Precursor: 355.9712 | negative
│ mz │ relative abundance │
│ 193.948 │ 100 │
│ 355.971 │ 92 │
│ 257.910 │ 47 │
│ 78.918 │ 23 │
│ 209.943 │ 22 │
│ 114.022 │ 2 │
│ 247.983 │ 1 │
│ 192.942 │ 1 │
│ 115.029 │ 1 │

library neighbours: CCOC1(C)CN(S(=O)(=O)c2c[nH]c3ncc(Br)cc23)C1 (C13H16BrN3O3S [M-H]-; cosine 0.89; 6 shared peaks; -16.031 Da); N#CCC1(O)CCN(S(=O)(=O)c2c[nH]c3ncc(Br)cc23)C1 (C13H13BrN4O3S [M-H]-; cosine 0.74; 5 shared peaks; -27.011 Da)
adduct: [M-H]-
formula: C12H12BrN3O3S
smiles: O=S(=O)(c1c[nH]c2ncc(Br)cc12)N1CCOC2CC21
instrument: Bruker timsTOF Pro 2
collision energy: stepped 20/40/60 eV
ccs: 173.2
